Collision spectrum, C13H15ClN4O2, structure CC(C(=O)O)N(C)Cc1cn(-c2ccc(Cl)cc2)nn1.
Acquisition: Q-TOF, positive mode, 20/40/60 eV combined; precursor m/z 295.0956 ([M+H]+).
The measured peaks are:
[75.0243,5] (C6H3+)
[77.0400,4] (C6H5+)
[101.0395,18]
[102.0475,13]
[104.0716,5] (C4H10NO2+)
[111.0005,4] (C6H4Cl+)
[128.0508,34]
[129.0574,25]
[164.0271,100]
[221.0845,2]
[249.0898,8] (C12H14ClN4+)
[267.0905,8]
[295.0964,4] (C13H16ClN4O2+)
